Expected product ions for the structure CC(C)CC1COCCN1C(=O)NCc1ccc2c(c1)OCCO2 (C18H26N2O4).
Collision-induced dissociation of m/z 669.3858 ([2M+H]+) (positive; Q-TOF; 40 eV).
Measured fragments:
mzs: [335.1955,170.1204,149.0602,144.1391]
intensities: [92,100,26,16]
CCS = 259.0
